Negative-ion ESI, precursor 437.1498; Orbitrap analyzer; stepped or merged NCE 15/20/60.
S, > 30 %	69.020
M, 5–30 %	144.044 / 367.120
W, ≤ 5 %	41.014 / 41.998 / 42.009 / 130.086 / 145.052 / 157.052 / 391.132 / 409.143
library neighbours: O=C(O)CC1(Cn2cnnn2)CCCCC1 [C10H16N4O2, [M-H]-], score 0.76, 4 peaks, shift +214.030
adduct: [M-H]-
neutral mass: 438.1571
formula: C22H23ClN6O2
fragments: 41.998 CNO-
diagnostic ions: 41.998 = cyanate
rdbe: 14
class: Indoles and derivatives / Indoles
smiles: COc1ccc2[nH]cc(CCNC(=O)CC(Cn3cnnn3)c3ccc(Cl)cc3)c2c1
